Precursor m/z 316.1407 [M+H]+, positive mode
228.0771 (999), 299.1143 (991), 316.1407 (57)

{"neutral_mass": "315.1331", "formula": "C15H17N5O3", "neutral_losses": "H3N (ammonia) to 299.1143", "groups": "amide, benzene ring, pyrazole", "smiles": "O=C(N)CCNC(=O)c1ccc(NC(=O)c2ccnn2C)cc1", "name": "N-{4-[(2-carbamoylethyl)carbamoyl]phenyl}-1-methyl-1H-pyrazole-5-carboxamide", "instrument": "Orbitrap ID-X", "collision_energy": "NCE 15%"}
